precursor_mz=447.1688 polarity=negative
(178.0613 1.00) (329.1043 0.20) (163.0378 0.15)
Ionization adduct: [M+HCOO]-. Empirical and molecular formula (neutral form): C20H23FN4O4. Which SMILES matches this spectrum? COCCCn1c(C(=O)Nc2ccc(C)c(F)c2)cc2c(=O)n(C)c(=O)n(C)c21. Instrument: Orbitrap ID-X. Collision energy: NCE 60.
